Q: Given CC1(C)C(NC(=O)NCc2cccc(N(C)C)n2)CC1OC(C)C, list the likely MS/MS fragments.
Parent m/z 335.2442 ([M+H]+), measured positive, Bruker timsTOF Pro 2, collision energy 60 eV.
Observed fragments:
moderate, 5-30%: 120.069 [C7H8N2+]; 79.054 [C6H7+]; 77.039 [C6H5+]; 92.049 [C6H6N+]; 81.070 [C6H9+] | intense, 30-100%: 94.065 [C6H8N+]; 106.065 [C7H8N+]; 135.092 [C8H11N2+]
CCS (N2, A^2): 189.7
